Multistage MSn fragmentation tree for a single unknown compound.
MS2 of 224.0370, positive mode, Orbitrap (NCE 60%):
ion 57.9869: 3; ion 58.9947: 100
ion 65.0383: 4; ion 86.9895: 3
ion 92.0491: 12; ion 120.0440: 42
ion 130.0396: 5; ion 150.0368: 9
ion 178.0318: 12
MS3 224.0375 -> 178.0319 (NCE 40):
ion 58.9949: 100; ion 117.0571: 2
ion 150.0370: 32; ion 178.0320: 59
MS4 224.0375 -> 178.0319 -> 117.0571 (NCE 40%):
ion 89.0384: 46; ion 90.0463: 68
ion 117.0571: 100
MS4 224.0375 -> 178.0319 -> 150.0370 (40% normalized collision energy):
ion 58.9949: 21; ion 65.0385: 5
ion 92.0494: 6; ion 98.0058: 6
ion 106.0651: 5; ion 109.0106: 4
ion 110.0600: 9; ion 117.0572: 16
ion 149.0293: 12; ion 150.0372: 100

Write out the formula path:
C10H10NO3S+ -(CH2O2)-> C9H8NOS+ -(CHOS)-> C8H7N+
C10H10NO3S+ -(CH2O2)-> C9H8NOS+ -(CO)-> C8H8NS+
Adduct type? [M+H]+. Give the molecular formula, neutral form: C10H9NO3S. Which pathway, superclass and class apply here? Alkaloids > Serine alkaloids > Thiazole alkaloids. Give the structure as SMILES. c1ccc(O)c(C2=NC(C(=O)O)CS2)c1. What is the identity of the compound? Dihydroaeruginoic acid.
